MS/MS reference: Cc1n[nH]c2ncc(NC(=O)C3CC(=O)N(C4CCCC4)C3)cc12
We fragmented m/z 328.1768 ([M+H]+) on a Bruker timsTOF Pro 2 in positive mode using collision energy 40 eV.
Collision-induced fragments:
strong (>30%): 203.0936 [C10H11N4O+] 231.0882 [C11H11N4O2+]
medium (5-30%): 149.0828 [C7H9N4+] 243.0887 [C12H11N4O2+]
weak (<5%): 98.0965 [C6H12N+] 175.0626 [C8H7N4O+] 217.1096 [C11H13N4O+] 260.1143 [C12H14N5O2+]
CCS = 186.8
